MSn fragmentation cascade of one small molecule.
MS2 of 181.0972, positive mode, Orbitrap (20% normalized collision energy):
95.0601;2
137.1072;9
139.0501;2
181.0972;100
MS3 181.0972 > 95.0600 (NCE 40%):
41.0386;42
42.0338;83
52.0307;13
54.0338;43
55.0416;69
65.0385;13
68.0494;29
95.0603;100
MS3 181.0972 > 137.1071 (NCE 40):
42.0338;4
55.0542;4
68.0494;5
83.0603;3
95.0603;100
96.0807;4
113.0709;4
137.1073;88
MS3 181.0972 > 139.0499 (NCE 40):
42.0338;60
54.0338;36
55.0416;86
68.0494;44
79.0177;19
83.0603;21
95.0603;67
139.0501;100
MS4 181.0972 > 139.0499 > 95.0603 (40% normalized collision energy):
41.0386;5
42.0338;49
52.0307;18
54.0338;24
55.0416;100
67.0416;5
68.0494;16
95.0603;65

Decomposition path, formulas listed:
C9H13N2O2+ -(C4H6O2)-> C5H7N2+
C9H13N2O2+ -(CO2)-> C8H13N2+
C9H13N2O2+ -(C3H6)-> C6H7N2O2+ -(CO2)-> C5H7N2+
Question: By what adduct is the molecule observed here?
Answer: [M+H]+
Question: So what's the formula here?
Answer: C9H12N2O2
Question: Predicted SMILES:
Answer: n1(C)nc2c(c1C(=O)O)CCCC2
